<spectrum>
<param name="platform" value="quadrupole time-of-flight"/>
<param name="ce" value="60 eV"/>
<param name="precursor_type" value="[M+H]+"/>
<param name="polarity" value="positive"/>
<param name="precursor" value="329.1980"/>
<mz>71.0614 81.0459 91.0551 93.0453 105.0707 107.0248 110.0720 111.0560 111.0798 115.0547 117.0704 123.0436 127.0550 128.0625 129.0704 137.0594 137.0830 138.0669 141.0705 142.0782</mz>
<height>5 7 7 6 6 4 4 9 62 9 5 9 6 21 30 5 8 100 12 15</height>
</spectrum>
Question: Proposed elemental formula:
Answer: C18H24N4O2
Question: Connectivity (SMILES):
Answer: C1Cc2ccccc2C(CC)(CNC(=O)c2c(C)nn(C)c2N)O1
